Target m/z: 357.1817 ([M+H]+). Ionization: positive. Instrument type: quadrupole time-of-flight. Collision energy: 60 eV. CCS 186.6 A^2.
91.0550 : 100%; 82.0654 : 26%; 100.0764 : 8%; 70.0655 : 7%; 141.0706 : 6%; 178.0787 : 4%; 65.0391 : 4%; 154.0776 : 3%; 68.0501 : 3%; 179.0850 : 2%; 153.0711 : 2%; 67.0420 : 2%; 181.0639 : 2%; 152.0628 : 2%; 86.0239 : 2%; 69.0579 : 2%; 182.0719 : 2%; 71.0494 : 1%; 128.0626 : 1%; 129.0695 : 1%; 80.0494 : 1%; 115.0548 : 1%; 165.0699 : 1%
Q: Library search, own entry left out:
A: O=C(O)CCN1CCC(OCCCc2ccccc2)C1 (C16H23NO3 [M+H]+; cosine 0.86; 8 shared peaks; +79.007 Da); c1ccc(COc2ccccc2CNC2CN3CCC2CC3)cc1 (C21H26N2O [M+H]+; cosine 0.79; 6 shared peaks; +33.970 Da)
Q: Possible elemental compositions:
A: C20H24N2O4 (+2.3 ppm), C14H25N6O3P (+5.2 ppm), C14H29ClN2O6 (+8.4 ppm); 58 CHNOPSFCl formulas within 10 ppm
Q: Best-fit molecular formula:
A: C20H24N2O4
Q: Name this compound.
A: N-{[3-(benzyloxy)phenyl]methyl}-3-hydroxy-3-(hydroxymethyl)pyrrolidine-1-carboxamide
Q: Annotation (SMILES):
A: O=C(NCc1cccc(OCc2ccccc2)c1)N1CCC(O)(CO)C1
